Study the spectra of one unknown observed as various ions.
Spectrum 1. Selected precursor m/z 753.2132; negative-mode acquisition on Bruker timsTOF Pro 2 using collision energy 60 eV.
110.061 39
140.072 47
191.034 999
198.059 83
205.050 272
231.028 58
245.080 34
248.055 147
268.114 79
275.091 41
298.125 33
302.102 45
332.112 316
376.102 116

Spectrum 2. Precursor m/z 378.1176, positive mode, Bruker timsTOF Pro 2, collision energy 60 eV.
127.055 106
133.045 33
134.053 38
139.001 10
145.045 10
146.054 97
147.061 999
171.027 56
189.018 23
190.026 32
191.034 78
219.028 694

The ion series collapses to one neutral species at 377.1102 from 753.2132 as [2M-H]-, 377.1103 from 378.1176 as [M+H]+.
Molecular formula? C19H20FNO4S. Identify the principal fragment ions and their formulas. from the [M+H]+ precursor, 219.028 C12H8FOS+, 171.027 C11H7S+. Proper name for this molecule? 2-{1-[4-(4-fluorophenyl)-5-methylthiophen-2-yl]-N-(oxan-4-yl)formamido}acetic acid. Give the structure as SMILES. Cc1sc(C(=O)N(CC(=O)O)C2CCOCC2)cc1-c1ccc(F)cc1.
